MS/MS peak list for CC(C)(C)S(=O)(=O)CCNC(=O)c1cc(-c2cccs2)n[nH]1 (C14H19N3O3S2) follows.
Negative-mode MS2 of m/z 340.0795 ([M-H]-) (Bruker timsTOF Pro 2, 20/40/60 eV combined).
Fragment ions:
strong (>30%): 192.024 [C8H6N3OS-]
medium (5-30%): 63.963 [O2S-] 121.033 [C4H9O2S-] 149.019 [C7H5N2S-] 218.040 [C10H8N3OS-] 340.080 [C14H18N3O3S2-]
